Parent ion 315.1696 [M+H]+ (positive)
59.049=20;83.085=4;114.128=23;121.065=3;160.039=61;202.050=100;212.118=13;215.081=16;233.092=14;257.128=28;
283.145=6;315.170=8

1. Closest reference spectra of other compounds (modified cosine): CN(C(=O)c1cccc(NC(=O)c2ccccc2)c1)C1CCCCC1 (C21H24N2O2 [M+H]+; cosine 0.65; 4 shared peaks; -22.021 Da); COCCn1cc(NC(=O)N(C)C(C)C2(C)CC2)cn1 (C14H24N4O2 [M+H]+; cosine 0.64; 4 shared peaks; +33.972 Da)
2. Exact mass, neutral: 314.1630
3. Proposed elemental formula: C18H22N2O3
4. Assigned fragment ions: 283.145 C17H19N2O2+; 257.128 C15H17N2O2+; 233.092 C12H13N2O3+; 215.081 C12H11N2O2+; 202.050 C11H8NO3+; 160.039 C9H6NO2+; 114.128 C7H16N+; 59.049 C3H7O+
5. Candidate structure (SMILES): CN(C(=O)CCN1C(=O)c2ccccc2C1=O)C1CCCCC1
6. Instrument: Orbitrap ID-X
7. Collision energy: 30% (normalized)
